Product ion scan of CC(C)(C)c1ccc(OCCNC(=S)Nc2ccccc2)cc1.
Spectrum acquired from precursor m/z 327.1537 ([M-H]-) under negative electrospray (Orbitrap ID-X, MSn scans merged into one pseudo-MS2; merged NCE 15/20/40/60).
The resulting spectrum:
[(41.014 14); (57.976 22) (CNS-); (117.046 63); (133.066 7) (C9H9O-); (149.097 100) (C10H13O-); (177.049 7) (C9H9N2S-)]
